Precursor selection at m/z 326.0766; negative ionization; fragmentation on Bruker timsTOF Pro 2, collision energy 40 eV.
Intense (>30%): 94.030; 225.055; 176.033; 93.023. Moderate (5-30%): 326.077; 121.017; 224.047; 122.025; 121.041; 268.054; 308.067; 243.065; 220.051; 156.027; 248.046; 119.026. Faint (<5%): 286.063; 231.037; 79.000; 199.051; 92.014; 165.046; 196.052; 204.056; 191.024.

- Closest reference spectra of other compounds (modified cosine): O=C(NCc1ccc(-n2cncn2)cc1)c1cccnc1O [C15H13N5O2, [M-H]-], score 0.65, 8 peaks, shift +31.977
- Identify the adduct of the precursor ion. [M-H]-
- Molecular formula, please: C14H12F3N3O3
- Which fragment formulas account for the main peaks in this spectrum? 176.033 C7H5F3NO-; 122.025 C6H4NO2-; 121.017 C6H3NO2-; 94.030 C5H4NO-; 93.023 C5H3NO-
- Report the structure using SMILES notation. O=C(NCc1ccnc(OCC(F)(F)F)c1)c1cccnc1O
- Identity: 2-hydroxy-N-{[2-(2,2,2-trifluoroethoxy)pyridin-4-yl]methyl}pyridine-3-carboxamide
